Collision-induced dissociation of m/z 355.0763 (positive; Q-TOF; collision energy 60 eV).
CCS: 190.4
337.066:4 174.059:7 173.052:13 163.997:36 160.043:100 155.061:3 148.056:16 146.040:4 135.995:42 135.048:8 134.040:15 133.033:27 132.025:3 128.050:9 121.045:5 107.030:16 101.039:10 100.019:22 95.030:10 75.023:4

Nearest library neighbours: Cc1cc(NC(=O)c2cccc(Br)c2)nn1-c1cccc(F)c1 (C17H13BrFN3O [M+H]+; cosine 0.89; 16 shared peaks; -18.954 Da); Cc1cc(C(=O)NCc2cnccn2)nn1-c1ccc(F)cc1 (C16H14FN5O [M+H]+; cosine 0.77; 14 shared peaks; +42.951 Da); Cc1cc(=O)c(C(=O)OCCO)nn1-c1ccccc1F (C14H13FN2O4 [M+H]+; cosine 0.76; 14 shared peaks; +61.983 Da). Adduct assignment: [M+H]+. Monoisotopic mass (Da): 354.0684. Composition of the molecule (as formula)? C18H12ClFN4O. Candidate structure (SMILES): Cc1cc(NC(=O)c2ccc(C#N)c(Cl)c2)nn1-c1cccc(F)c1.
